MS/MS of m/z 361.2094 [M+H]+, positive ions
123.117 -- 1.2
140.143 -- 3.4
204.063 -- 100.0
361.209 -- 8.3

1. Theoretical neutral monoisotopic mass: 360.2025
2. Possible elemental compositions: C23H30ClF (+0.3 ppm), C18H27F3N2O2 (-0.9 ppm), C11H27F3N8S (-2.8 ppm), C14H29N6O3P (-4.9 ppm); 18 CHNOPSFCl formulas within 5 ppm
3. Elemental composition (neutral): C18H27F3N2O2
4. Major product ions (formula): 204.063 C9H9F3NO+, 140.143 C9H18N+
5. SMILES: Cc1cc(C(=O)NC(CCO)C2CCCCC2)c(C)n1CC(F)(F)F
6. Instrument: Orbitrap ID-X
7. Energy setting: NCE 20%
